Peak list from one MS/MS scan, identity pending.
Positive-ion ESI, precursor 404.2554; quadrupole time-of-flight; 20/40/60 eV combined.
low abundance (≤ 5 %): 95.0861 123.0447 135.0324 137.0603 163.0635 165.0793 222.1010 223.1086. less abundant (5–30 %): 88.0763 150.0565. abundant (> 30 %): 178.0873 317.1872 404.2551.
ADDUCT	[M+H]+
NEUTRAL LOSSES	C4H9NO (morpholine) to 317.1872
FORMULA	C22H33N3O4
GROUPS	amide; methoxy; tertiary amine; aniline nitrogen; benzene ring; morpholine
SMILES	COc1ccc2c(c1)N(CC(=O)NCC1(N3CCOCC3)CCCCC1)CCO2
